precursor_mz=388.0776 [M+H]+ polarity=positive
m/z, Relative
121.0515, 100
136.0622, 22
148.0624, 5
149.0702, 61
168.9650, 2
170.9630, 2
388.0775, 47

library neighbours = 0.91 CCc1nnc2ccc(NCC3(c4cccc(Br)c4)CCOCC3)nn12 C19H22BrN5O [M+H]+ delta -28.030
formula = C17H18BrN5O
fragments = 148.0624 C6H6N5+; 136.0622 C5H6N5+; 121.0515 C5H5N4+
smiles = Brc1cccc(C2(CNc3ccc4nncn4n3)CCOCC2)c1
instrument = Bruker timsTOF Pro 2
collision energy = 40 eV
ccs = 180.2
